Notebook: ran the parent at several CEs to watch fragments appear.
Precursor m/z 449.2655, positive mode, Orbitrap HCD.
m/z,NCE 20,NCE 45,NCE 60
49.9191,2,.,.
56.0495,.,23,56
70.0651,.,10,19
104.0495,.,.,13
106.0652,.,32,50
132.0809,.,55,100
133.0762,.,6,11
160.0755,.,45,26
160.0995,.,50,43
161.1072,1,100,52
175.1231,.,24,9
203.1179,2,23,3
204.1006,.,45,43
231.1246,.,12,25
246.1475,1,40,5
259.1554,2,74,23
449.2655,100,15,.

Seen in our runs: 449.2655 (C25H33N6O2+) tops the low-energy scan, 132.0809 (C9H10N+) tops the high-energy scan.
- In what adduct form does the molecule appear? [M+H]+
- Identify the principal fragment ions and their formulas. 259.1554 C14H19N4O+, 231.1246 C12H15N4O+, 204.1006 C10H12N4O+, 203.1179 C12H15N2O+, 175.1231 C11H15N2+, 161.1072 C10H13N2+, 160.0995 C10H12N2+, 160.0755 C10H10NO+
- Based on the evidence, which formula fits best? C25H32N6O2
- Give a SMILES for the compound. Cc1cc(C)nc(-n2nc(C(C)(C)C)cc2OCC(=O)N2CCN(c3ccccc3)CC2)n1
